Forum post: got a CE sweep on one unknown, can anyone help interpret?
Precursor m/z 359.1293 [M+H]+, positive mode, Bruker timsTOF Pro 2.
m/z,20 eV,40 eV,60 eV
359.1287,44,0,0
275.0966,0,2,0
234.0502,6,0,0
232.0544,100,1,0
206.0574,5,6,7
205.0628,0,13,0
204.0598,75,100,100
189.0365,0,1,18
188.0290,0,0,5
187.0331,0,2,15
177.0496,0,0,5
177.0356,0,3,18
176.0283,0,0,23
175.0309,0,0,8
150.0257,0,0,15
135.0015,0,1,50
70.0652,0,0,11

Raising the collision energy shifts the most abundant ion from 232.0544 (C11H10N3OS+) to 204.0598 (C10H10N3S+).
1. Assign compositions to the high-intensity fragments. 232.0544 C11H10N3OS+, 204.0598 C10H10N3S+, 187.0331 C10H7N2S+, 176.0283 C8H6N3S+, 135.0015 C6H3N2S+, 70.0652 C4H8N+
2. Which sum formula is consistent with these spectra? C16H18N6O2S
3. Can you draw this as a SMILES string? Cc1noc(C(C)NC(=O)C2CCCN2c2ncnc3sccc23)n1
